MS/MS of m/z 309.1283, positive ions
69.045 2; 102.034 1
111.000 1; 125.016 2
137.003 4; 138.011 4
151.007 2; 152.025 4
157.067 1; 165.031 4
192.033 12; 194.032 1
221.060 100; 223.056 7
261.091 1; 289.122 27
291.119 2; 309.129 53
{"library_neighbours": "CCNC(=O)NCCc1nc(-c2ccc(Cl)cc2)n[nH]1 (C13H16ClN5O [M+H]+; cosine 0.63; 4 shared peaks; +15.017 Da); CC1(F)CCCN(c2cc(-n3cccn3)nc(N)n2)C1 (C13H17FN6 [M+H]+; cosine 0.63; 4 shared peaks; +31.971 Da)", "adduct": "[M+H]+", "neutral_mass": "308.1204", "formula": "C15H18ClFN4", "groups": "benzene ring, piperidine, aryl chloride", "smiles": "Cn1c(-c2ccccc2Cl)nnc1N1CCC(C)(F)CC1", "instrument": "Bruker timsTOF Pro 2", "collision_energy": "20/40/60 eV combined"}
